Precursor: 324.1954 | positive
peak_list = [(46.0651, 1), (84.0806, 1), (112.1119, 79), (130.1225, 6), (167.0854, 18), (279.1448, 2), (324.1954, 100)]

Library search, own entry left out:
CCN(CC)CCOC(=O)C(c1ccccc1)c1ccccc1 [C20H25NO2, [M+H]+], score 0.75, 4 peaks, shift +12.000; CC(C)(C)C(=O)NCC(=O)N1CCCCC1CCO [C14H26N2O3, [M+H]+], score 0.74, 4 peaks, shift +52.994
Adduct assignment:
[M+H]+
Anyone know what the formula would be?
C21H25NO2
From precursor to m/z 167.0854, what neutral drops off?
C8H15NO2
Chemotaxonomic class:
Benzene and substituted derivatives / Diphenylmethanes
In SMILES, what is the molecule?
CCN1CCCC(OC(=O)C(c2ccccc2)c2ccccc2)C1
What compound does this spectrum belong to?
piperidolate
MS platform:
Orbitrap ID-X
Which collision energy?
NCE 20%
